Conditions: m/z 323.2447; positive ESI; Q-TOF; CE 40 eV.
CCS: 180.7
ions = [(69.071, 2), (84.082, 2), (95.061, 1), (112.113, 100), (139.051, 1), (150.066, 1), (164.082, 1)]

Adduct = [M+H]+
Candidate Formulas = C10H30N10S (-0.4 ppm), C17H30N4O2 (+1.7 ppm), C14H31FN4O3 (-1.8 ppm), C12H31ClN8 (+4.4 ppm); 11 CHNOPSFCl formulas within 10 ppm
Formula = C17H30N4O2
Fragments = 112.113 C7H14N+
Smiles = CC1CC(NCc2c(C(=O)OC(C)(C)C)cnn2C)CCN1C
